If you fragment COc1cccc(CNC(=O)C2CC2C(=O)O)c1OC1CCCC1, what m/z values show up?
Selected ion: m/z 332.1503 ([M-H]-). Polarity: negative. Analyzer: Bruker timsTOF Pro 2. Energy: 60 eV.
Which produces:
**intense [30-100%]** 84.045 108.022 136.041
**moderate [5-30%]** 109.029 121.029 134.025 135.033
**faint [0-5%]** 93.034 110.025
